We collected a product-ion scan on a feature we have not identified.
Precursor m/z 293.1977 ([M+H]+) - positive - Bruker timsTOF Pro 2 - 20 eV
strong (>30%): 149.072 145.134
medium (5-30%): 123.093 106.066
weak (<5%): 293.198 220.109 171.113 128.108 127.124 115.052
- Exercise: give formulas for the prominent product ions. 149.072 C8H9N2O+; 145.134 C7H17N2O+; 123.093 C7H11N2+
- Empirical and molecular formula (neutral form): C15H24N4O2
- How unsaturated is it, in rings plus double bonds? 6
- Structure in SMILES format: CCC(C)NC(=O)CCNC(=O)NC(C)c1ccccn1
